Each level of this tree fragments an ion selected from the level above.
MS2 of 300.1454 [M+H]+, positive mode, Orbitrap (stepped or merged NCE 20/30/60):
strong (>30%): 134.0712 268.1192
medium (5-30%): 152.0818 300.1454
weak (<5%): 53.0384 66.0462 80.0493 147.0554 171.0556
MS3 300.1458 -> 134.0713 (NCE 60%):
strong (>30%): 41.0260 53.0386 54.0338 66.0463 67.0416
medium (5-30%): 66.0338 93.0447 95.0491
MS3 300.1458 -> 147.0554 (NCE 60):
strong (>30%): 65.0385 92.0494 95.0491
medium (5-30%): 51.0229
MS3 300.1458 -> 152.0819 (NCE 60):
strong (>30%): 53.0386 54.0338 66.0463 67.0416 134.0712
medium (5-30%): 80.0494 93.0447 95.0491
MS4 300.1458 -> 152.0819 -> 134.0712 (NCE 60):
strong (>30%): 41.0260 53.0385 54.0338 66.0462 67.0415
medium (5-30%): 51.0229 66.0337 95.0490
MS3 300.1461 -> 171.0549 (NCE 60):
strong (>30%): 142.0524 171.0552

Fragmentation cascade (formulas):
C15H18N5O2+ -(C8H10N2O2)-> C7H8N3+
C15H18N5O2+ -(C7H11N3O)-> C8H7N2O+
C15H18N5O2+ -(C8H8N2O)-> C7H10N3O+ -(H2O)-> C7H8N3+
C15H18N5O2+ -(C5H11N3O)-> C10H7N2O+
Question: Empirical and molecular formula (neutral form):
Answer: C15H17N5O2
Question: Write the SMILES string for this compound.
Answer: COCc1nc2n(n1)CC(Nc1nc3ccccc3o1)CC2
